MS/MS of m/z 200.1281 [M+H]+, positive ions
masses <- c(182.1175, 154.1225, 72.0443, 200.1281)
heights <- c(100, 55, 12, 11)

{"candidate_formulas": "C10H17NO3 (-0.1 ppm)", "formula": "C10H17NO3", "fragments": "182.1175 C10H16NO2+, 154.1225 C9H16NO+, 72.0443 C3H6NO+", "smiles": "CN(C)C(=O)C1CCC(C(=O)O)CC1", "instrument": "Orbitrap ID-X", "collision_energy": "NCE 20"}
